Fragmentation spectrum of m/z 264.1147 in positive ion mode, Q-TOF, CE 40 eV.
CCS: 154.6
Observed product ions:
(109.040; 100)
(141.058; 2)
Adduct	[M+H]+
Candidate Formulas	C13H14FN3O2 (+1.6 ppm), C12H19ClFNO2 (-5.4 ppm), C7H16F3N3O4 (-7.1 ppm); 15 CHNOPSFCl formulas within 10 ppm
Formula	C13H14FN3O2
Fragments	109.040 C5H5N2O+
Rdbe	8
Smiles	COc1ccc(N(C)C(=O)c2cc(C)n[nH]2)cc1F
Name	N-(3-fluoro-4-methoxyphenyl)-N,3-dimethyl-1H-pyrazole-5-carboxamide
